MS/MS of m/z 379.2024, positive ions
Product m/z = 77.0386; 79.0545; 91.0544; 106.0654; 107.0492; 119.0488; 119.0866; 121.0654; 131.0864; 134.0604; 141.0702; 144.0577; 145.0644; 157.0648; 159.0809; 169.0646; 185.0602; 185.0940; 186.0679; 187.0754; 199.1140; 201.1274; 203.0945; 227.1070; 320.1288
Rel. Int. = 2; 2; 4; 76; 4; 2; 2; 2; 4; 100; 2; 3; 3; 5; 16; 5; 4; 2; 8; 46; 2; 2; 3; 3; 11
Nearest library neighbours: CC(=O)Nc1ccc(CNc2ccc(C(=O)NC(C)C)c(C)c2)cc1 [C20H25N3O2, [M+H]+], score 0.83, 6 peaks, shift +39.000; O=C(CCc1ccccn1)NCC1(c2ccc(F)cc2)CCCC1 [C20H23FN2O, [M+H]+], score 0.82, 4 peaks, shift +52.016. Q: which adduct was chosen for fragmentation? [M+H]+. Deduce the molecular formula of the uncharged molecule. C23H26N2O3. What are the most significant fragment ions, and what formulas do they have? 320.1288 C20H18NO3+; 187.0754 C12H11O2+; 159.0809 C11H11O+; 134.0604 C8H8NO+; 106.0654 C7H8N+. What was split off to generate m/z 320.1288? C3H9N. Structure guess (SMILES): c1cc(CNC(=O)C2CC23CCOc2ccc(C(C)C)cc23)ccc1C(N)=O. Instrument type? Bruker timsTOF Pro 2. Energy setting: 40 eV. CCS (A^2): 194.3.
